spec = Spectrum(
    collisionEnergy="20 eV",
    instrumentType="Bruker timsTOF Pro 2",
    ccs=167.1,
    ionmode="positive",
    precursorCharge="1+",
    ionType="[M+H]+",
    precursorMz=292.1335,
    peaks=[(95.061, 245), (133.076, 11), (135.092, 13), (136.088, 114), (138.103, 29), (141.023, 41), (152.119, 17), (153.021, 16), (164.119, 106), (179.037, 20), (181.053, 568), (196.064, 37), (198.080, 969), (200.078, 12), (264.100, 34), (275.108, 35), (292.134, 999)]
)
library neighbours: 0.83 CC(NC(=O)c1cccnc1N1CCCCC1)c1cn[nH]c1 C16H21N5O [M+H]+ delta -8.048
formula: C14H18ClN5
rdbe: 8
smiles: c1cnc(N2CCC(NCc3n[nH]cc3C)C2)c(Cl)c1
